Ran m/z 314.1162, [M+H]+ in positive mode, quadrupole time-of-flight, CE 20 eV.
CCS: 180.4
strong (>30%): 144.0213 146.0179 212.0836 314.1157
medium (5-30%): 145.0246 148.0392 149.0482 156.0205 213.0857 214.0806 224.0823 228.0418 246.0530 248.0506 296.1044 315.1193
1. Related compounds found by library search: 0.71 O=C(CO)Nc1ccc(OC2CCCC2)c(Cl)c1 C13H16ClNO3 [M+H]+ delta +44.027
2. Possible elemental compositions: C10H17F2N3O6 (+1.2 ppm), C15H20ClNO4 (+2.7 ppm), C9H12F5N7 (+4.8 ppm), C14H15N7S (-6.5 ppm), C18H16FNO3 (-8.0 ppm); 44 CHNOPSFCl formulas within 10 ppm
3. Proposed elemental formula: C15H20ClNO4
4. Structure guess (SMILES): O=C(COCCO)Nc1ccc(OC2CCCC2)c(Cl)c1
